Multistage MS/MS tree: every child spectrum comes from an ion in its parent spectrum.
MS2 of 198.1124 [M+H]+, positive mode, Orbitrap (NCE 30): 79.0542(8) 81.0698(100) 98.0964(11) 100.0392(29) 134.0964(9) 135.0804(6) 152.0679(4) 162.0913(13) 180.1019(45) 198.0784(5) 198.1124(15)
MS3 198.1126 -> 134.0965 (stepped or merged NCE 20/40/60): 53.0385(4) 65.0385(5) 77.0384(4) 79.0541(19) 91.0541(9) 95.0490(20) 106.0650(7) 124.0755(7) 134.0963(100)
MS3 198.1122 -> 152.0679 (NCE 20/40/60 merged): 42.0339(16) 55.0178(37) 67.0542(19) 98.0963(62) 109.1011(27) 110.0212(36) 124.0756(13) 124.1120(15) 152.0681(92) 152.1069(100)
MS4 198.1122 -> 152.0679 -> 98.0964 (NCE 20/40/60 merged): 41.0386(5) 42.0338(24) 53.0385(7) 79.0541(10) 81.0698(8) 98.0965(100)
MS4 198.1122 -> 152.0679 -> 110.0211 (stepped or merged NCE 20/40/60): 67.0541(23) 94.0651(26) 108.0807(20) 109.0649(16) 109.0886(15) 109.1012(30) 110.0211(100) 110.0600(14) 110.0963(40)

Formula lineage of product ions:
C10H16NO3+ -(CH4O3)-> C9H12N+
1. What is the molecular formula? C10H15NO3
2. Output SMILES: CC(C)(C)c1cnc(CCC(=O)O)o1
